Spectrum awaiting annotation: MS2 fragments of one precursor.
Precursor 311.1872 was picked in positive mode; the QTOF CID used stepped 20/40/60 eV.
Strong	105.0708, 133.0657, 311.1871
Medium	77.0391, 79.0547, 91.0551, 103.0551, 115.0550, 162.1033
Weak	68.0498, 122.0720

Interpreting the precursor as [M+H]+ gives M = 311.1872 - 1.0073, i.e. 310.1799 Da.
Within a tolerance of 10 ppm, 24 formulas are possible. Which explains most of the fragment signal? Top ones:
C18H22N4O +1.8 ppm, 100%
C15H23FN4O2 -1.9 ppm, 100%
C16H27N2O2P -3.5 ppm, 93%
C17H27ClN2O -4.1 ppm, 89%
C15H26N4OS -9.1 ppm, 100%
Parsimony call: C18H22N4O (+1.8 ppm, RDBE 10) beats C15H23FN4O2, which covers the fragments equally but needs more heteroatom kinds.
Taking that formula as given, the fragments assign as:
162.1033 C9H12N3+, loss of C9H11NO
133.0657 C9H9O+, loss of C9H14N4
115.0550 C9H7+, loss of C9H16N4O
105.0708 C8H9+, loss of C10H14N4O
103.0551 C8H7+, loss of C10H16N4O
91.0551 C7H7+, loss of C11H16N4O; benzyl/tropylium
79.0547 C6H7+, loss of C12H16N4O
77.0391 C6H5+, loss of C12H18N4O; phenyl
Observed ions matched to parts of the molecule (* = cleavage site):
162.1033 *Cc1nnc(C2CC2)n1C1CC1
133.0657 *C(=O)c1ccccc1CC
105.0708 *c1ccccc1CC
103.0551 *c1ccccc1CC
Compound: N-[(4,5-dicyclopropyl-4H-1,2,4-triazol-3-yl)methyl]-2-ethylbenzamide. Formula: C18H22N4O. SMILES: CCc1ccccc1C(=O)NCc1nnc(C2CC2)n1C1CC1.
